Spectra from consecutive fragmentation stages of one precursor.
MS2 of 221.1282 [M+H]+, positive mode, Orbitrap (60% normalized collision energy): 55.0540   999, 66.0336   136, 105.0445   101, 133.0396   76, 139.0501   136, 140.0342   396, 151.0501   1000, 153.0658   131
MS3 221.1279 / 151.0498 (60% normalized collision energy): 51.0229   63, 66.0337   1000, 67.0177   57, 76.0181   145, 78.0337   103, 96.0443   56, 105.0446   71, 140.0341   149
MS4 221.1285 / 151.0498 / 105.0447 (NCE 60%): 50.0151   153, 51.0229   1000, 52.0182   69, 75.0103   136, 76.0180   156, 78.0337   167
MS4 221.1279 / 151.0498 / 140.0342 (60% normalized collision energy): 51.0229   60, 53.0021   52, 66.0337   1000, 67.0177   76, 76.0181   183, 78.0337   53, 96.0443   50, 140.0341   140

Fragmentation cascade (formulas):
C12H17N2O2+, minus C5H10 gives C7H7N2O2+, minus CH2O2 gives C6H5N2+
Formula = C12H16N2O2
Smiles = CCC1CCCN1c1cc(C(=O)O)ccn1
